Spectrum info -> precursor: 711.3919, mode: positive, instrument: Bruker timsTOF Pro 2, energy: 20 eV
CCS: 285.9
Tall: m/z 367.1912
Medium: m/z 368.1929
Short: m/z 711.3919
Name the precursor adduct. [2M+Na]+. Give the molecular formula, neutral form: C19H25FN4O.
